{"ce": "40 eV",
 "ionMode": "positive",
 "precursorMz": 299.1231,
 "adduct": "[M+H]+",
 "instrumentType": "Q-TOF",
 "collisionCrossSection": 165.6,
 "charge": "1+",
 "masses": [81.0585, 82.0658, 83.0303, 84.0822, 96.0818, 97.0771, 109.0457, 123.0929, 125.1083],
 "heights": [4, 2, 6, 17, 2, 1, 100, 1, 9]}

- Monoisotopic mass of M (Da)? 298.1151
- Identify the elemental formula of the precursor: C14H20FN2O2S+
- Elemental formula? C14H19FN2O2S
- Report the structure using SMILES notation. O=S(=O)(Cc1cccc(F)c1)N1CCN2CCCC2C1
